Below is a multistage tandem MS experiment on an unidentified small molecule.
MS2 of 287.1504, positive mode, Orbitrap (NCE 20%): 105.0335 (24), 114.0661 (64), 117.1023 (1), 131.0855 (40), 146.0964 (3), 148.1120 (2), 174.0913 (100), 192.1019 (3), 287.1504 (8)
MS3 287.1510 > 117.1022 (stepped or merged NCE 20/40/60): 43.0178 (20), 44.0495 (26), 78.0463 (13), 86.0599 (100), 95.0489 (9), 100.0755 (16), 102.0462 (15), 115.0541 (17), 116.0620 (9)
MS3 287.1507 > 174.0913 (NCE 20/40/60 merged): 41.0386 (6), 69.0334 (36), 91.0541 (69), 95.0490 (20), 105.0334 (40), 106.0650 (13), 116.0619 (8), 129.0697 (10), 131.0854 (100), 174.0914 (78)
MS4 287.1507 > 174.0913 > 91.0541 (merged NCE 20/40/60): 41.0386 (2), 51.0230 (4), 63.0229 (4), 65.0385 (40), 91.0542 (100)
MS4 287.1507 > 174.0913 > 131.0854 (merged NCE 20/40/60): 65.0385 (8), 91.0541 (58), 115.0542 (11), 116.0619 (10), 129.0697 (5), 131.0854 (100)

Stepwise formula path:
C15H19N4O2+ -(C4H7N3O)-> C11H12NO+ -(C4H5NO)-> C7H7+
C15H19N4O2+ -(C4H7N3O)-> C11H12NO+ -(CHNO)-> C10H11+
Adduct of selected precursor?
[M+H]+
Neutral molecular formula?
C15H18N4O2
Resolved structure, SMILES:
Cc1nc(CNC(=O)N2CCCC2c2ccccc2)no1
